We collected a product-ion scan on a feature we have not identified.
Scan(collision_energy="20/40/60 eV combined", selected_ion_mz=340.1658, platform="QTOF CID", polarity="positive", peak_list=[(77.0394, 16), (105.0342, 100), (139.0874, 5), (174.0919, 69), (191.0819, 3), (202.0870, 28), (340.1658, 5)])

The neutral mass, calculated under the [M+H]+ assumption, is 340.1658 - 1.0073 = 339.1585 Da.
formula_candidates=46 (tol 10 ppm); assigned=C19H21N3O3; error=+0.7 ppm; rdbe=11
Candidate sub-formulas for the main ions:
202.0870 C12H12NO2+, loss of C7H10N2O
174.0919 C11H12NO+, loss of C8H10N2O2
139.0874 C7H11N2O+, loss of C12H11NO2
105.0342 C7H5O+, loss of C12H17N3O2; benzoyl
77.0394 C6H5+, loss of C13H17N3O3; phenyl
Substructure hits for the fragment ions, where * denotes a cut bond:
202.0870 *C(=O)C1CCCN1C(=O)c1ccccc1
174.0919 *C1CCCN1C(=O)c1ccccc1
139.0874 *N(C)c1cc(OC)ccn1
105.0342 *C(=O)c1ccccc1
Name: (2R)-1-benzoyl-N-(4-methoxypyridin-2-yl)-N-methylpyrrolidine-2-carboxamide; Formula: C19H21N3O3; SMILES: COc1ccnc(N(C)C(=O)C2CCCN2C(=O)c2ccccc2)c1
Spatial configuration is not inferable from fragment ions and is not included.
